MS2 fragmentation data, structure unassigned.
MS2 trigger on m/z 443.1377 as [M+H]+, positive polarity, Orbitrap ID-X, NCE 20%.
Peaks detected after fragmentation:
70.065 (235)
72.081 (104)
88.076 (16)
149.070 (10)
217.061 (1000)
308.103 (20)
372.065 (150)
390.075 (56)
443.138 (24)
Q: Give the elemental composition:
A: C21H22N4O5S
Q: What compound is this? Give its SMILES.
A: Cc1nc(COc2ccc(C(=O)Nc3ccc(S(=O)(=O)N(C)C4CC4)cc3)cc2)no1
